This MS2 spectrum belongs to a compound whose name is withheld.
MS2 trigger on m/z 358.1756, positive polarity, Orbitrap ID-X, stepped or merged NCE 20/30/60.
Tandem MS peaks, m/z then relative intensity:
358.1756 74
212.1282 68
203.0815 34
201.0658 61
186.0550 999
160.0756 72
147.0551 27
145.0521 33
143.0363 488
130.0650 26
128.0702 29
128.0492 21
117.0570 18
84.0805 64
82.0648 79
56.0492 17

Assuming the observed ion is [M+H]+, M is 358.1756 - 1.0073 = 357.1683 Da.
We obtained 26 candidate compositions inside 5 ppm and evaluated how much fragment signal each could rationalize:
C19H23N3O4 -1.5 ppm, 100%
C10H25FN7O4P -1.8 ppm, 69%
C10H22F3N9S +3.4 ppm, 66%
Of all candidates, C19H23N3O4 explains the product ions best (-1.5 ppm, RDBE 10).
Working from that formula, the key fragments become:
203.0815 C11H11N2O2+, loss of C8H13NO2
201.0658 C11H9N2O2+, loss of C8H15NO2
186.0550 C11H8NO2+, loss of C8H16N2O2
160.0756 C10H10NO+, loss of C9H14N2O3
143.0363 C9H5NO+, loss of C10H19N2O3
84.0805 C5H10N+, loss of C14H14N2O4; tetrahydropyridinium (piperidine type)
82.0648 C5H8N+, loss of C14H16N2O4
Result: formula C19H23N3O4, SMILES CCOC(=O)N1CCC(NC(=O)c2c(OC)cnc3ccccc23)CC1
